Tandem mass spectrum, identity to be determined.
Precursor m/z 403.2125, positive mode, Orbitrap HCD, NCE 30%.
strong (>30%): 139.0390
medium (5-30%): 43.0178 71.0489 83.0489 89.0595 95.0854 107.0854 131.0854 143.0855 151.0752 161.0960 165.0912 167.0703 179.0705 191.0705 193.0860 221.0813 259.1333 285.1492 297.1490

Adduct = [M+H]+
Neutral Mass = 402.2042
Precursor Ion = C23H31O6+
Fragments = 297.1490 C19H21O3+, 285.1492 C18H21O3+, 193.0860 C11H13O3+, 167.0703 C9H11O3+, 143.0855 C11H11+, 139.0390 C7H7O3+, 89.0595 C4H9O2+, 71.0489 C4H7O+
Formula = C23H30O6
Rdbe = 9
Class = Pyrans / Pyranones and derivatives
Np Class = Polyketides / Linear polyketides / Linear polyenes
Groups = alcohol, methoxy
Smiles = COc1cc(C=CC=CC=CC(C)=CC2(C)OC(C)C(C)(O)C2O)oc(=O)c1C
Main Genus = Aspergillus
